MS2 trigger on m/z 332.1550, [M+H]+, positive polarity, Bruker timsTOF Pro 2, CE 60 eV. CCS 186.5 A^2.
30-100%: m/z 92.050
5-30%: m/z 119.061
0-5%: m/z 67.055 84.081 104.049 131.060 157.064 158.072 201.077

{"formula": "C16H21N5OS", "fragments": "92.050 C6H6N+, 84.081 C5H10N+", "smiles": "CSC1(CNC(=O)Nc2cnn(Cc3ccccn3)c2)CCC1"}
